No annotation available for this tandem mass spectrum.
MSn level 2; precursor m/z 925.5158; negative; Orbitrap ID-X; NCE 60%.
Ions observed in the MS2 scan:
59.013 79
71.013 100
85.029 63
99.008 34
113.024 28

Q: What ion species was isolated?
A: [M-H]-
Q: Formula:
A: C48H78O17
Q: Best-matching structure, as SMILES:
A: CC12CCC3(C)C(=CCC4C5(C)CCC(OC6OC(C(=O)O)C(O)C(O)C6OC6OC(CO)C(O)C(O)C6OC6OC(C)C(O)C(O)C6O)C(C)(C)C5CCC43C)C1CC(C)(C)CC2O
Q: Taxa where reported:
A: Pueraria montana, Abrus precatorius
